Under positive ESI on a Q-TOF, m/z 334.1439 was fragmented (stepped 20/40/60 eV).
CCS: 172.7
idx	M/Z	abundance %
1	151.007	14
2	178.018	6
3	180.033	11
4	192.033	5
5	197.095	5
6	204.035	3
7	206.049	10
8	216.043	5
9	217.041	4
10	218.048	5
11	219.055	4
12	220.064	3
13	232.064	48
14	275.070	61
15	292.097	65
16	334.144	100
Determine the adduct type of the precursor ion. [M+H]+. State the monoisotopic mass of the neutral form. 333.1356. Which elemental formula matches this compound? C16H20ClN5O. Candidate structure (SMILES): c1(N2CCC3C(C2)NC(=O)N3C(C)C)ncc(Cl)c(C)c1C#N.
